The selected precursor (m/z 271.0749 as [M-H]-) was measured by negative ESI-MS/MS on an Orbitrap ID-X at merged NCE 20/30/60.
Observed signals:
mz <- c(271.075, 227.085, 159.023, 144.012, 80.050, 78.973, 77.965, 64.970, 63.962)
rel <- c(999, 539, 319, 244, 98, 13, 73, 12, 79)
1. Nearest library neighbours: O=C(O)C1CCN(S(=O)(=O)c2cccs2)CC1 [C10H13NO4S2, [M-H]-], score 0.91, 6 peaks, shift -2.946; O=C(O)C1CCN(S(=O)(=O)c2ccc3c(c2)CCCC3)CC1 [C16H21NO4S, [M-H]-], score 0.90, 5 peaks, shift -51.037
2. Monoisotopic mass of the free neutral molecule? 272.0831
3. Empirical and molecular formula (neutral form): C11H16N2O4S
4. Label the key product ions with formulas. 227.085 C10H15N2O2S-, 159.023 C5H7N2O2S-, 144.012 C5H6NO2S-
5. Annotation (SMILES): Cn1ccc(S(=O)(=O)N2CCC(C(=O)O)CC2)c1
